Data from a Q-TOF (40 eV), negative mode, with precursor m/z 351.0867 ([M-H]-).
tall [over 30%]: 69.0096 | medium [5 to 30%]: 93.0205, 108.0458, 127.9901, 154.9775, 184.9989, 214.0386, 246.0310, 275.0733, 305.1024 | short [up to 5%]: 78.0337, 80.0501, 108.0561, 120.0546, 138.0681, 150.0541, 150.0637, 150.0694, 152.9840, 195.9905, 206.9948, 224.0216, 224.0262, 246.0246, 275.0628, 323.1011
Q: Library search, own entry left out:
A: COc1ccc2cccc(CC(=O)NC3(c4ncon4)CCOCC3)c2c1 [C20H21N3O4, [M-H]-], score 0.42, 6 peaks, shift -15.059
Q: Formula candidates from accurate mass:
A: C15H17ClN4O4 (+0.4 ppm), C11H21ClF3N2O3P (+2.7 ppm), C16H17F5OS (+5.5 ppm), C14H14F2N6OS (+6.2 ppm); 119 CHNOPSFCl formulas within 10 ppm
Q: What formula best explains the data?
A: C15H17ClN4O4
Q: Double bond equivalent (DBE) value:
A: 9
Q: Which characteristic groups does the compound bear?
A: amide; pyridine; aryl chloride
Q: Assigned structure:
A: CCOc1ncc(C(=O)NC2(c3ncon3)CCOCC2)cc1Cl
